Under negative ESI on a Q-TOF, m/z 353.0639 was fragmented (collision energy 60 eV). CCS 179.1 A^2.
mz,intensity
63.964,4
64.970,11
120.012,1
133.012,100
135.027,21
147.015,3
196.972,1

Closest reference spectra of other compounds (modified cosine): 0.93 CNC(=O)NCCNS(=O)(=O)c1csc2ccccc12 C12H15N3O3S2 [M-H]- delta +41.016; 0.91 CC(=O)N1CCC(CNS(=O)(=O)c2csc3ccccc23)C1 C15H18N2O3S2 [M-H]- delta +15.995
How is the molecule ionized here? [M-H]-
exact_mass_neutral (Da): 354.0708
Deduce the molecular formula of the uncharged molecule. C15H18N2O4S2
Which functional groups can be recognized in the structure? carboxylic acid; tertiary amine; sulfonamide; benzene ring; thiophene
Annotated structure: C1CCN(S(=O)(=O)c2csc3ccccc23)CCN1CC(=O)O
